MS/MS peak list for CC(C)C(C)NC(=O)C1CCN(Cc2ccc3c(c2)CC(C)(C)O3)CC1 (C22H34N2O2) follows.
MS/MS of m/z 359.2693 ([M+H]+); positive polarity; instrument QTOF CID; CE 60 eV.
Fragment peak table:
(161.0967 1000) = C11H13O+
(146.0733 33) = C10H10O+
(143.0866 115) = C11H11+
(133.1020 34) = C10H13+
(133.0656 108) = C9H9O+
(128.0628 56) = C10H8+
(119.0864 24) = C9H11+
(119.0502 592) = C8H7O+
(105.0709 95) = C8H9+
(91.0555 446) = C7H7+
Collision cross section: 198.6
